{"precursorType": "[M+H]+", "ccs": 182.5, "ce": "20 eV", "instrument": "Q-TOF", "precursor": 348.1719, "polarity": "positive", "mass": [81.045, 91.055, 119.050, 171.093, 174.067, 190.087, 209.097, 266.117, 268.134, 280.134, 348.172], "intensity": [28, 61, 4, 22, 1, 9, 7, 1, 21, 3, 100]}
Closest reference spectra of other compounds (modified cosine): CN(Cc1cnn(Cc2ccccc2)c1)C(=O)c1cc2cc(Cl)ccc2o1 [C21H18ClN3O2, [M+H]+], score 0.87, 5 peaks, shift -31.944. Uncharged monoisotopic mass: 347.1634. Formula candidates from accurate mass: C11H22FN9OS (-1.7 ppm), C21H21N3O2 (+3.6 ppm), C16H27FNO4P (-4.5 ppm); 49 CHNOPSFCl formulas within 10 ppm. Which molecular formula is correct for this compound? C21H21N3O2. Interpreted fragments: 190.087 C11H12NO2+, 171.093 C11H11N2+, 119.050 C8H7O+, 91.055 C7H7+, 81.045 C4H5N2+. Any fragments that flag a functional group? 91.055 = benzyl/tropylium. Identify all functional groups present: amide, benzene ring, pyrazole. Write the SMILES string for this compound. CN(Cc1cnn(Cc2ccccc2)c1)C(=O)C1Cc2ccccc2O1. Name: N-[(1-benzyl-1H-pyrazol-4-yl)methyl]-N-methyl-2,3-dihydro-1-benzofuran-2-carboxamide.
